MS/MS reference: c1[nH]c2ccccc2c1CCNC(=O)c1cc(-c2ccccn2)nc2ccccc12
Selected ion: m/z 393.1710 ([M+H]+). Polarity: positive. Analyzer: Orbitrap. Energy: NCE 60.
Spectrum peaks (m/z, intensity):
117.070 70
130.065 40 C9H8N+
143.073 42 C10H9N+
144.080 571 C10H10N+
205.076 999 C14H9N2+
206.084 221 C14H10N2+
207.091 81 C14H11N2+
233.071 35 C15H9N2O+
250.097 154 C15H12N3O+
262.097 44 C16H12N3O+
